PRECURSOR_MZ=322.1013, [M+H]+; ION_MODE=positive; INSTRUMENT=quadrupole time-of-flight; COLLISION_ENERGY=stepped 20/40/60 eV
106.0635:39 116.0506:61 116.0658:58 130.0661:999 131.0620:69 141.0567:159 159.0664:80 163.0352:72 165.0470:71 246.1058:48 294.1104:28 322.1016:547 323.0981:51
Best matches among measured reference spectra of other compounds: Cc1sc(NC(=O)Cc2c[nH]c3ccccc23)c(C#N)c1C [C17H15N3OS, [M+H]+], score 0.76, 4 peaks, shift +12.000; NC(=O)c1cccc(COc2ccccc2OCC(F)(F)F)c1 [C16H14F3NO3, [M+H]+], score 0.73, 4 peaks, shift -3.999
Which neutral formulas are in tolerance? C18H15N3OS (+1.4 ppm), C17H17ClFNO2 (+2.6 ppm), C11H19ClF3NO4 (-4.5 ppm), C9H21ClFN3O4S (+4.6 ppm), C10H19F4N3S2 (-5.1 ppm); 61 CHNOPSFCl formulas within 10 ppm
Top-ranked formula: C18H15N3OS
Product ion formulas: 159.0664 C10H9NO+, 141.0567 C10H7N+, 130.0661 C9H8N+
How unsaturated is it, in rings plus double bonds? 13
Report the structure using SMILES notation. [nH]1cc(CC(=O)Nc2sc3c(c2C#N)CCC3)c2ccccc12
What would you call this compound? N-{3-cyano-4H,5H,6H-cyclopenta[b]thiophen-2-yl}-2-(1H-indol-3-yl)acetamide
